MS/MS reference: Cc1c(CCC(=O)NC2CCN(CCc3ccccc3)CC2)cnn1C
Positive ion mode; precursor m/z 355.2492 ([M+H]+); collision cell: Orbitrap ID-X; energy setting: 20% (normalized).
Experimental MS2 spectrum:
MZ  I  label
188.1436  18  C13H18N+
355.2492  100  C21H31N4O+
